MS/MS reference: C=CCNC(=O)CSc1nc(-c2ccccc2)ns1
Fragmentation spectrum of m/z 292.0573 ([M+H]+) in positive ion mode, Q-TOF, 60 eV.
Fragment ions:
Peak | Product m/z | relative abundance
1 | 104.050 | 100
2 | 103.963 | 76
3 | 76.952 | 60
4 | 77.039 | 31
5 | 136.023 | 18
6 | 71.991 | 9
7 | 103.042 | 8
8 | 115.054 | 3
9 | 85.011 | 3
10 | 135.014 | 3
11 | 91.054 | 3
12 | 98.060 | 2
CCS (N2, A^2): 164.7
